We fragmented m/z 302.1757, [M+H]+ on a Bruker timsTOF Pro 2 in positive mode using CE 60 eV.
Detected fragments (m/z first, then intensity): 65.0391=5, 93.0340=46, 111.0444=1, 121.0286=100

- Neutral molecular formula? C18H23NO3
- Structure, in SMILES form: O=C(c1ccc(OC2CCOC2)cc1)N1CCC2(CC1)CC2
- What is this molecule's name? 6-[4-(oxolan-3-yloxy)benzoyl]-6-azaspiro[2.5]octane
